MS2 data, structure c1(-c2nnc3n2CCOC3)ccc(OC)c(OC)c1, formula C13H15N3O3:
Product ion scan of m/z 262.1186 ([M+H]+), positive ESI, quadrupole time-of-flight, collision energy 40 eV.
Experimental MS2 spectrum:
# Large (above 30% of base peak)
164.071 246.088 [C12H12N3O3+]
# Medium (5-30%)
148.040 190.087 201.090 202.061 [C10H8N3O2+] 216.077 [C11H10N3O2+] 217.085 218.057 [C10H8N3O3+] 218.093 [C11H12N3O2+] 262.119 [C13H16N3O3+]
# Small (below 5%)
120.045
